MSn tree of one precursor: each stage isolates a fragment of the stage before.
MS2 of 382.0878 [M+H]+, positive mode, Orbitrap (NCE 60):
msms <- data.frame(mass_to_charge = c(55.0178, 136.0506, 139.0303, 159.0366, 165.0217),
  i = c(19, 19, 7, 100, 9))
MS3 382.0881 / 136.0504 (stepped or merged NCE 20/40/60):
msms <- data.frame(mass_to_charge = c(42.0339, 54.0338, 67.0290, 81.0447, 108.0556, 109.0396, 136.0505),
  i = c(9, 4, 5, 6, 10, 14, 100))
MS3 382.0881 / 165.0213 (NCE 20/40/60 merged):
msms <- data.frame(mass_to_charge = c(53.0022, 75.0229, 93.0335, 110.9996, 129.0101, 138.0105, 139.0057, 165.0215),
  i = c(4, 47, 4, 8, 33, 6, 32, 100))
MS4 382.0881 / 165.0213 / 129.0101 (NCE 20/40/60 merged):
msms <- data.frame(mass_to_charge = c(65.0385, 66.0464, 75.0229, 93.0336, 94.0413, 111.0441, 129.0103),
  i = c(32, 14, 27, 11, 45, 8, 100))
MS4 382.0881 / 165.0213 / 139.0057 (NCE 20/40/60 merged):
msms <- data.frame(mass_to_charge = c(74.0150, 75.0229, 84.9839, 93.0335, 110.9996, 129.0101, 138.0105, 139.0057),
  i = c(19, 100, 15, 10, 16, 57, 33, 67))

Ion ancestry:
C16H15ClF2N5O2+, minus C10H9ClF2N2O gives C6H6N3O+
C16H15ClF2N5O2+, minus C8H9F2N3O2 gives C8H6ClN2+, minus C2H2 gives C6H4ClN2+
Formula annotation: C16H14ClF2N5O2
Annotated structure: Cn1cc(C(=O)NCCc2nc(-c3ccc(Cl)cc3)no2)c(C(F)F)n1
